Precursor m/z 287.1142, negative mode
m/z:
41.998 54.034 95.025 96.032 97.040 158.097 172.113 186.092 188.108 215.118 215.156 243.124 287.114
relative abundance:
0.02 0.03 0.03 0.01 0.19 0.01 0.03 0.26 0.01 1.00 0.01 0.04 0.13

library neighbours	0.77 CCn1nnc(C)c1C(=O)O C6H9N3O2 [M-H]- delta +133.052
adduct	[M-H]-
formula	C14H16N4O3
precursor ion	C14H15N4O3-
fragments	243.124 C13H15N4O-, 95.025 C4H3N2O-
diagnostic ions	41.998 = cyanate
rdbe	9
smiles	Cc1cccc(C)c1CNC(=O)c1cn(CC(=O)O)nn1
instrument	Orbitrap ID-X
collision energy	NCE 15
